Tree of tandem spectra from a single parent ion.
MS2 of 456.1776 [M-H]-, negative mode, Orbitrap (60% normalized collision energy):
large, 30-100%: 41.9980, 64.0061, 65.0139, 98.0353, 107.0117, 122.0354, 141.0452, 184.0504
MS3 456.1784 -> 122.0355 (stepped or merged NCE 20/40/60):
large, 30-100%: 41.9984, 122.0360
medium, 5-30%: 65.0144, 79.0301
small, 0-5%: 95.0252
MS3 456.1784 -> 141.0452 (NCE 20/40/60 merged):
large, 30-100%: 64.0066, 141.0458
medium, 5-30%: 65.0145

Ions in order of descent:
C24H22N7O3- -(C15H17N5O3)-> C9H5N2-
1. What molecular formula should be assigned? C24H23N7O3
2. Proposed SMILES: n1(CC(=O)NCc2ccccc2CN2CCCC2=O)cnc2c(nnn2-c2ccccc2)c1=O
